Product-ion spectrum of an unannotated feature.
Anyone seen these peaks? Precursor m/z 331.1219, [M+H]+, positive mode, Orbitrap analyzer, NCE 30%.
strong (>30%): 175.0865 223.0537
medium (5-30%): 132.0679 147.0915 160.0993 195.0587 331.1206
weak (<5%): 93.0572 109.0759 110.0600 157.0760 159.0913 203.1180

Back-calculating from [M+H]+, 331.1219 - 1.0073 yields a neutral mass of 330.1146 Da.
At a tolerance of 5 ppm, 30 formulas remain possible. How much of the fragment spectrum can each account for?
C15H20ClFN2O3 -0.1 ppm, 100%
C14H20FN2O4P +0.5 ppm, 100%
C16H18N4O2S -1.3 ppm, 100%
C13H19FN4O3S -4.7 ppm, 100%
Tied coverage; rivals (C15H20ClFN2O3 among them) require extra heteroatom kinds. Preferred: C16H18N4O2S, -1.3 ppm, RDBE 10.
Identify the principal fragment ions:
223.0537 C10H11N2O2S+, loss of C6H8N2
195.0587 C9H11N2OS+, loss of C7H8N2O
175.0865 C10H11N2O+, loss of C6H8N2OS
160.0993 C10H12N2+, loss of C6H7N2O2S
132.0679 C8H8N2+, loss of C8H11N2O2S
Structure: Cc1nc2n(c(=O)c1C)C(CC(=O)NCc1ccccn1)CS2 (C16H18N4O2S).
Closely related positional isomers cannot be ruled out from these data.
